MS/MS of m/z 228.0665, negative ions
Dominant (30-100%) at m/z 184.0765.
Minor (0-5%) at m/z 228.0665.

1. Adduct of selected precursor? [M-H]-
2. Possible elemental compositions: C13H11NO3 (-0.5 ppm), C5H13ClFN5O2 (-1.8 ppm), C6H11N7OS (-3.5 ppm), C6H17ClN3O2P (-4.0 ppm), C7H12N5O2P (+4.0 ppm); 9 CHNOPSFCl formulas within 5 ppm
3. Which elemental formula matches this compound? C13H11NO3
4. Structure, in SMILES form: O=c1[nH]c(-c2cccc(C)c2)ccc1C(=O)O
5. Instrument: Orbitrap ID-X
6. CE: NCE 30
